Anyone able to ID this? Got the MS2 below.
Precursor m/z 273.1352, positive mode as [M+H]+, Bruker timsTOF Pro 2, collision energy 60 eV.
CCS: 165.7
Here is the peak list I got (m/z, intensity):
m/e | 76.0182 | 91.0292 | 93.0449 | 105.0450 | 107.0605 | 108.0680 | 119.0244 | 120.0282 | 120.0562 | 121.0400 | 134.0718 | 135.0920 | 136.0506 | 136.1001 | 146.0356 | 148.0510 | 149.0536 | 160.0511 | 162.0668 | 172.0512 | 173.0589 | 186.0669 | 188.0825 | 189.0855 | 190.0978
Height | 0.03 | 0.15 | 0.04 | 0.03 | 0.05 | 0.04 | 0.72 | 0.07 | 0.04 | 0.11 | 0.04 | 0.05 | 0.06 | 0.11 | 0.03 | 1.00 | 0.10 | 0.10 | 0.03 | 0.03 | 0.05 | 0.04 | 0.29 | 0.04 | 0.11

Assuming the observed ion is [M+H]+, M is 273.1352 - 1.0073 = 272.1279 Da.
Formula: C14H16N4O2, +2.2 ppm, RDBE 9 (one of 19 candidates at 10 ppm).
Breaking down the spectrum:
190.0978 C10H12N3O+, loss of C4H5NO
188.0825 C10H10N3O+, loss of C4H7NO
160.0511 C8H6N3O+, loss of C6H11NO
148.0510 C7H6N3O+, loss of C7H11NO
136.1001 C8H12N2+, loss of C6H5N2O2
136.0506 C6H6N3O+, loss of C8H11NO
121.0400 C6H5N2O+, loss of C8H12N2O
119.0244 C6H3N2O+, loss of C8H14N2O
91.0292 C5H3N2+, loss of C9H14N2O2
Annotated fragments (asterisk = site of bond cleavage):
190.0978 *C(=O)Nc1ccc(N2CCCC2)nc1
188.0825 *C(=O)Nc1ccc(N2CCCC2)nc1
121.0400 *C(=O)Nc1ccc(*)nc1
119.0244 *C(=O)Nc1ccc(*)nc1
ID: Cc1cc(C(=O)Nc2ccc(N3CCCC3)nc2)no1  FORMULA: C14H16N4O2
Isomers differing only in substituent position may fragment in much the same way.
